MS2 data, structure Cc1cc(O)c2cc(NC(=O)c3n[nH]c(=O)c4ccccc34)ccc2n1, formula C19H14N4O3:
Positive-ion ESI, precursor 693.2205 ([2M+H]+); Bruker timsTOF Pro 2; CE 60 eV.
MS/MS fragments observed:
large at m/z 201.0665 [C11H9N2O2+]; 347.1150 [C19H15N4O3+].
medium at m/z 173.0338 [C9H5N2O2+]; 175.0863 [C10H11N2O+].
small at m/z 202.0636.
CCS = 258.1
